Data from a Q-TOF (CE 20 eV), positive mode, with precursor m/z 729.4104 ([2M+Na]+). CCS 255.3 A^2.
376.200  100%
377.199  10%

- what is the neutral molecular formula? C21H27N3O2
- RDBE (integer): 10
